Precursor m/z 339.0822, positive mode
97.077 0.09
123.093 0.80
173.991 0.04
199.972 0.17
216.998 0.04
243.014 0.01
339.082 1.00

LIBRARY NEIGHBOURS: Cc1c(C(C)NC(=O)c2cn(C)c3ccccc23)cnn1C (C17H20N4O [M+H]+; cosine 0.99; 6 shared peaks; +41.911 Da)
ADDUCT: [M+H]+
FORMULA: C14H19BrN4O
PRECURSOR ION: C14H20BrN4O+
GROUPS: amide; pyrazole; aryl bromide
SMILES: CCn1cc(Br)cc1C(=O)NC(C)c1cnn(C)c1C
INSTRUMENT: Bruker timsTOF Pro 2
COLLISION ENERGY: 20 eV
CCS: 180.0
